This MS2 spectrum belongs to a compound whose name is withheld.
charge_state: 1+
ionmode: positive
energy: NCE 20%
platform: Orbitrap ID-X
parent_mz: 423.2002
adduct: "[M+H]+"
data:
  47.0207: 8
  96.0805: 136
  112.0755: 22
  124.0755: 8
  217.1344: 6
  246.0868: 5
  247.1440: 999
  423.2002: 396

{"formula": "C21H25F3N4O2", "smiles": "COc1ccccc1NC(=O)CN1CCCC(N(C)c2ncccc2C(F)(F)F)C1"}
